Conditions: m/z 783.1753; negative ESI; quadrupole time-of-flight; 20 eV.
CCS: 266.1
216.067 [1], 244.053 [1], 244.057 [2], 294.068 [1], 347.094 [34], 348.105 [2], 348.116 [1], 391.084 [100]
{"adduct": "[2M-H]-", "formula": "C20H13FN4O4", "rdbe": "16", "smiles": "O=C1CCC2(C(=O)O)N1c1cc(F)ccc1-c1nc(=O)c(-c3ccccc3)nn12"}
